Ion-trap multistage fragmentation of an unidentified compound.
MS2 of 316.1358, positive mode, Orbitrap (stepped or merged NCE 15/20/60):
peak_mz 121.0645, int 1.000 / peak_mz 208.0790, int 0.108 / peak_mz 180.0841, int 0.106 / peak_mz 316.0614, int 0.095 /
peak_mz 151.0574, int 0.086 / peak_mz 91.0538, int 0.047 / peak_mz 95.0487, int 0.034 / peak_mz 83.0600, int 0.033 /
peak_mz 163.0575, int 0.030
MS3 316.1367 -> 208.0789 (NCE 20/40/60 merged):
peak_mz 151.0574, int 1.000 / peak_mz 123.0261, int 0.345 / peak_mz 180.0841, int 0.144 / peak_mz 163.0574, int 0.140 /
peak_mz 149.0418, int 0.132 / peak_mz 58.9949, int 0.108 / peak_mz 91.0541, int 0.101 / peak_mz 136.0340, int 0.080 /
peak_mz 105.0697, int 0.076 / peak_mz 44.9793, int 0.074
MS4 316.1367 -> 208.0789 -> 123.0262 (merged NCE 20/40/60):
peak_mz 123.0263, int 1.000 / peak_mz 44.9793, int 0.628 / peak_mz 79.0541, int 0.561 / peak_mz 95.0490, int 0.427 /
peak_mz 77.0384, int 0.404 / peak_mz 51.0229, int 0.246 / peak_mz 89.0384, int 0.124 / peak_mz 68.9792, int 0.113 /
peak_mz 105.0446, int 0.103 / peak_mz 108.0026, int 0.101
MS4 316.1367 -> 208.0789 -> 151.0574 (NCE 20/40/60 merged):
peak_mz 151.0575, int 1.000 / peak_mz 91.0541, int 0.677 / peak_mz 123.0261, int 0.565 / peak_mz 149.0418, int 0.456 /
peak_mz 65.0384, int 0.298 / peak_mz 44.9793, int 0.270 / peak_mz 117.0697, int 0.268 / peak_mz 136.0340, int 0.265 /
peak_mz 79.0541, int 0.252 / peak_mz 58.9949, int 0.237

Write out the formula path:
C18H22NO2S+ -(C7H8O)-> C11H14NOS+ -(C4H7NO)-> C7H7S+
C18H22NO2S+ -(C7H8O)-> C11H14NOS+ -(C2H3NO)-> C9H11S+
Which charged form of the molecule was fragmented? [M+H]+. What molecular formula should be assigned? C18H21NO2S. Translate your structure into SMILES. COc1ccc(CNC(=O)C(C)Sc2ccc(C)cc2)cc1.
